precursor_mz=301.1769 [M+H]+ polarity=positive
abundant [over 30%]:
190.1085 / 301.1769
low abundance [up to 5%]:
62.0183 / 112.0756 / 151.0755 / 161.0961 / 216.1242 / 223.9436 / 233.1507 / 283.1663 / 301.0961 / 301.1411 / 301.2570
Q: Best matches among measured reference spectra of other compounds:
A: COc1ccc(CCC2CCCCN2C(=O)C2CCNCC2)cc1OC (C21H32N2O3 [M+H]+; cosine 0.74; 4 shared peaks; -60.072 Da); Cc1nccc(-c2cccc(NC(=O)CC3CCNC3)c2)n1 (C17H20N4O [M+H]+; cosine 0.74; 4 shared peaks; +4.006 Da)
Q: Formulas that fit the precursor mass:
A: C11H25FN2O6 (-0.1 ppm), C15H28N2S2 (+0.8 ppm), C15H20N6O (-0.8 ppm), C7H22ClFN10 (-1.7 ppm), C10H20F4N6 (+3.6 ppm); 10 CHNOPSFCl formulas within 5 ppm
Q: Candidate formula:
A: C15H20N6O
Q: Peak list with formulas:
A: 233.1507 C11H17N6+; 216.1242 C11H14N5+; 190.1085 C9H12N5+; 112.0756 C6H10NO+
Q: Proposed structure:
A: c1nc(N2CCCC2)c2cnn(CCNC(=O)C3CC3)c2n1
Q: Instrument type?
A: Orbitrap ID-X
Q: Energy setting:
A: 20% (normalized)
